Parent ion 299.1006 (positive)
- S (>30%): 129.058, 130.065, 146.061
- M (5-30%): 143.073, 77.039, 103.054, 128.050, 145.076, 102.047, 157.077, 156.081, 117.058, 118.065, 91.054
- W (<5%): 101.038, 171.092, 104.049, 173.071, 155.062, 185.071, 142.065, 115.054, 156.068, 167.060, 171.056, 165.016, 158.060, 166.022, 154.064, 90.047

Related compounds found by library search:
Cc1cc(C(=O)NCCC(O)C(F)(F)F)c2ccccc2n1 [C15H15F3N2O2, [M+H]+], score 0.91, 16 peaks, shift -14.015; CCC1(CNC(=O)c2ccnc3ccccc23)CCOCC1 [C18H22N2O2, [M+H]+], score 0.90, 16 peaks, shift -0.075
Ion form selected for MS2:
[M+H]+
Chemical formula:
C14H13F3N2O2
What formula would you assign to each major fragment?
130.065 C9H8N+; 129.058 C9H7N+; 77.039 C6H5+
Annotated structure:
O=C(NCCC(O)C(F)(F)F)c1ccnc2ccccc12
Name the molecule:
N-(4,4,4-trifluoro-3-hydroxybutyl)quinoline-4-carboxamide
Instrument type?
Bruker timsTOF Pro 2
Energy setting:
60 eV
Collision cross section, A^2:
166.6
